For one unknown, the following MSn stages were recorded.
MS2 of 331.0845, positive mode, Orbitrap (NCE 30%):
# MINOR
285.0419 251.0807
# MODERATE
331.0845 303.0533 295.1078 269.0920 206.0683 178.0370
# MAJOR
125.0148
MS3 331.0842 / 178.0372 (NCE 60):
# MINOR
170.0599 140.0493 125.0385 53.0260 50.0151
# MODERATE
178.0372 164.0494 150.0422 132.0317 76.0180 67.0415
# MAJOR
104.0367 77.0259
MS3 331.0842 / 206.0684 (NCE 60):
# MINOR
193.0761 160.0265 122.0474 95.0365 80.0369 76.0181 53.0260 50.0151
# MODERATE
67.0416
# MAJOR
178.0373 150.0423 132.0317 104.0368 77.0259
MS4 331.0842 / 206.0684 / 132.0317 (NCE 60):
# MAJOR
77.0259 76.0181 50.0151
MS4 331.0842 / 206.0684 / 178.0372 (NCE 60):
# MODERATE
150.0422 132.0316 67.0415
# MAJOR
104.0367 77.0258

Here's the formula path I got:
C17H16ClN2O3+, minus C9H10Cl gives C8H6N2O3+
C17H16ClN2O3+, minus C7H6Cl gives C10H10N2O3+, minus C3H6O2 gives C7H4N2O+
C17H16ClN2O3+, minus C7H6Cl gives C10H10N2O3+, minus C2H4 gives C8H6N2O3+
ADDUCT	[M+H]+
FORMULA	C17H15ClN2O3
SMILES	c1ccc(OCc2ccc(Cl)cc2)c2nc(C(=O)OCC)cn12
